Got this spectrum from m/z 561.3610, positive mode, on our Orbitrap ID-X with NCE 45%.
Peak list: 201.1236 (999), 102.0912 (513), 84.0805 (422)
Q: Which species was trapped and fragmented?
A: [M+H]+
Q: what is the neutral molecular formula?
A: C25H48N6O8
Q: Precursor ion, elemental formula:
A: C25H49N6O8+
Q: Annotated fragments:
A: 201.1236 C9H17N2O3+, 102.0912 C5H12NO+, 84.0805 C5H10N+
Q: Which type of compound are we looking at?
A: Carboxylic acids and derivatives / Carboxylic acid derivatives
Q: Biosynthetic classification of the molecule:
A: Fatty acids / Fatty amides / N-acyl amines
Q: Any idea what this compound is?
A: deferoxamine
Q: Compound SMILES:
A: CC(=O)N(O)CCCCCNC(=O)CCC(=O)N(O)CCCCCNC(=O)CCC(=O)N(O)CCCCCN
Q: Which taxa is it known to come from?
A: Streptomyces coelicolor, Streptomyces albidoflavus, Streptomyces pilosus and others
